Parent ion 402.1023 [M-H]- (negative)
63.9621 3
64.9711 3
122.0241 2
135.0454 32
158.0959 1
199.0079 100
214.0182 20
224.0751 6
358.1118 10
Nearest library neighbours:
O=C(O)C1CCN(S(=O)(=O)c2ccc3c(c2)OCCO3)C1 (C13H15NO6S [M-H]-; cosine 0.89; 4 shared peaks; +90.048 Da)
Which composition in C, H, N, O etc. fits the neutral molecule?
C20H21NO6S
Which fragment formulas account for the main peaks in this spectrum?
358.1118 C19H20NO4S-; 224.0751 C11H14NO2S-; 214.0182 C8H8NO4S-; 199.0079 C8H7O4S-; 135.0454 C8H7O2-; 64.9711 HO2S-; 63.9621 O2S-
What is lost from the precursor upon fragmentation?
CO2 (carbon dioxide) to 358.1118
Best-matching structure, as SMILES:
O=C(O)C1(c2ccccc2)CCN(S(=O)(=O)c2ccc3c(c2)OCCO3)CC1
Identify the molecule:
1-(2,3-dihydro-1,4-benzodioxine-6-sulfonyl)-4-phenylpiperidine-4-carboxylic acid
Instrument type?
Bruker timsTOF Pro 2
Collision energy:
40 eV
Collision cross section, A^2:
193.4
